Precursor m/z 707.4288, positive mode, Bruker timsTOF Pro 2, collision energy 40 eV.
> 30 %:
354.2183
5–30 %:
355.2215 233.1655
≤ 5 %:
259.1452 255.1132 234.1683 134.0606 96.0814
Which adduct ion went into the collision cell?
[2M+H]+
Empirical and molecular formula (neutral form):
C21H27N3O2
Translate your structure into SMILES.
Cc1cc(C)c(C(=O)Nc2ccc(C(=O)N3CCCC(C)C3)cc2C)[nH]1
What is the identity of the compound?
3,5-dimethyl-N-[2-methyl-4-(3-methylpiperidine-1-carbonyl)phenyl]-1H-pyrrole-2-carboxamide
